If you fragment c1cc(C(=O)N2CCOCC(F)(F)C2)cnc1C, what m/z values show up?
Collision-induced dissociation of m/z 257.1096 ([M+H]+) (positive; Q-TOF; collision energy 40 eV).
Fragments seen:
M/Z | RA | ion
--- | --- | ---
122.0606 | 100 | C7H8NO+
257.1104 | 29 | C12H15F2N2O2+
94.0657 | 27 | C6H8N+
237.1041 | 20 | C12H14FN2O2+
92.0502 | 16 | 
93.0578 | 15 | C6H7N+
120.0453 | 8 | 
149.0714 | 4 | C8H9N2O+
